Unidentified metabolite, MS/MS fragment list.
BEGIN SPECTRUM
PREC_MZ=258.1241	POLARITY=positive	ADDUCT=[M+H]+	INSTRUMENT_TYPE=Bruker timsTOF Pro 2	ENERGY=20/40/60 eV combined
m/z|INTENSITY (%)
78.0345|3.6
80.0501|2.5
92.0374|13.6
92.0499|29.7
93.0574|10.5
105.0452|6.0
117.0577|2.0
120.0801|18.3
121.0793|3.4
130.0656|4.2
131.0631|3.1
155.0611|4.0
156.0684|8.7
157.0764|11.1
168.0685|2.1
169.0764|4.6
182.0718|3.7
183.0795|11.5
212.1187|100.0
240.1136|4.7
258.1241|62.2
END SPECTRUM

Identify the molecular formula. C14H15N3O2
Name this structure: 6-{ethyl[(pyridin-2-yl)methyl]amino}pyridine-2-carboxylic acid
SMILES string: C(=O)(O)c1cccc(N(CC)Cc2ccccn2)n1
